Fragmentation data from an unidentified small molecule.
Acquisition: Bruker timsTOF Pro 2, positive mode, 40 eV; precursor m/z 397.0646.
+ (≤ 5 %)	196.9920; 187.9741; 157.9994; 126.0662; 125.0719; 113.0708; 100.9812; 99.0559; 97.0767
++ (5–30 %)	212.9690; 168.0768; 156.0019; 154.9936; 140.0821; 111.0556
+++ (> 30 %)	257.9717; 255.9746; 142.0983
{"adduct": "[M+H]+", "formula": "C15H14ClFN6O2S", "smiles": "O=C(Nc1nnc(-c2ccc(Cl)cc2F)s1)N1CCN2C(=O)NCC2C1", "name": "N-[5-(4-chloro-2-fluorophenyl)-1,3,4-thiadiazol-2-yl]-3-oxo-octahydroimidazo[1,5-a]pyrazine-7-carboxamide"}
